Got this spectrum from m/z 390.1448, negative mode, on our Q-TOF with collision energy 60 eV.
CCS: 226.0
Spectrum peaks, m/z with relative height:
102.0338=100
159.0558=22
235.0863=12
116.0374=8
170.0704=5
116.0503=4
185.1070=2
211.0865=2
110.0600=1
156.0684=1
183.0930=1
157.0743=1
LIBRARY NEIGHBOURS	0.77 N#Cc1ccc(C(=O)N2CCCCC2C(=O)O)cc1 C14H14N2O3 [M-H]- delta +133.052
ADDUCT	[M-H]-
FORMULA	C22H21N3O4
PRECURSOR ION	C22H20N3O4-
FRAGMENTS	235.0863 C15H11N2O-; 159.0558 C9H7N2O-; 102.0338 C7H4N-
RDBE	14
SMILES	Cc1ccc(-c2nnc(-c3ccc(C(=O)N4CCCCC4C(=O)O)cc3)o2)cc1
